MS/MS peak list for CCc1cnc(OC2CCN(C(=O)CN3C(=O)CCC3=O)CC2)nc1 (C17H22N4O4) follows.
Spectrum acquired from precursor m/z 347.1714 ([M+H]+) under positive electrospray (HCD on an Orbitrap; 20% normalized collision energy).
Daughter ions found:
abundant [>30%]	223.108, 125.071
less abundant [5-30%]	347.171, 84.080, 140.034
low abundance [<5%]	67.054, 169.061, 157.060
